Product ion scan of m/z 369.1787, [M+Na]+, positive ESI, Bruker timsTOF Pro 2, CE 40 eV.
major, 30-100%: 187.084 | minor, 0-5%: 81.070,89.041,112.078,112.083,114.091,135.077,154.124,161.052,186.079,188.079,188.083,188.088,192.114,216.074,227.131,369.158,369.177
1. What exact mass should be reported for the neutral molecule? 346.1893
2. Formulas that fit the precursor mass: C19H26N2O4 (+0.6 ppm), C13H27N6O3P (+3.6 ppm), C22H25F3 (-3.9 ppm), C9H27FN8O3S (-4.6 ppm), C15H30N4OS2 (+9.8 ppm); 39 CHNOPSFCl formulas within 10 ppm
3. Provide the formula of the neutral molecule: C19H26N2O4
4. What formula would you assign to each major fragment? 187.084 C9H12N2NaO+
5. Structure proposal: CC(=O)Nc1cc(NC(=O)CC2(C(=O)O)CCCCCC2)ccc1C
